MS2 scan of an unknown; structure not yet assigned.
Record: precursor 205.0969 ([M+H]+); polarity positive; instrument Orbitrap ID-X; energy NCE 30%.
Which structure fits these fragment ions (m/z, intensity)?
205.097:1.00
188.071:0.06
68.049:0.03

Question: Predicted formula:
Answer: C11H12N2O2
Question: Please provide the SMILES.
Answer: c1cc(NC2=NCCC2)ccc1C(=O)O
